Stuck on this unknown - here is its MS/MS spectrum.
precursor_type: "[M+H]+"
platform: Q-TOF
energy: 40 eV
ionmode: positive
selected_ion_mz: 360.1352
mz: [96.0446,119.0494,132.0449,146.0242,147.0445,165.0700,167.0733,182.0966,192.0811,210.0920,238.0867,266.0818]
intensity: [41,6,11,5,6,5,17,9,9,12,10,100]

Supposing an [M+H]+ ion, M works out to 360.1352 - 1.0073 = 359.1279 Da.
Neutral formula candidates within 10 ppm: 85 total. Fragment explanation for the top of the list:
C18H18FN3O4 -0.6 ppm, 100%
C14H17N9OS +0.7 ppm, 100%
C19H22NO4P -2.0 ppm, 100%
C21H17N3O3 +2.6 ppm, 100%
Candidate C21H17N3O3 preferred (+2.6 ppm, RDBE 15); candidates such as C18H18FN3O4 achieve the same coverage only with more heteroatom kinds.
Diagnostic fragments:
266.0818 C16H12NO3+, loss of C5H6N2
238.0867 C15H12NO2+, loss of C6H6N2O
210.0920 C14H12NO+, loss of C7H6N2O2
182.0966 C13H12N+, loss of C8H6N2O3
132.0449 C8H6NO+, loss of C13H12N2O2
Substructure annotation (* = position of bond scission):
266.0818 *C(=O)c1cccc(NC(=O)C2Cc3ccccc3O2)c1
238.0867 *c1cccc(NC(=O)C2Cc3ccccc3O2)c1
The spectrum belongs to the C21H17N3O3 compound O=C(Nc1ccncc1)c1cccc(NC(=O)C2Cc3ccccc3O2)c1.
